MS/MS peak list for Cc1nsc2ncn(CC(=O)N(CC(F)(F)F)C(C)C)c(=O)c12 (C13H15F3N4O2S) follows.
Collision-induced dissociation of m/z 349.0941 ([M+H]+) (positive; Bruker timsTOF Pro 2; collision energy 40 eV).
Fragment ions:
# over 30%
140.032 [C4H5F3NO+],140.069 [C5H9F3N+],168.023,180.023,307.048 [C10H10F3N4O2S+],349.095 [C13H16F3N4O2S+]
# 5 to 30%
150.013,208.018 [C8H6N3O2S+]
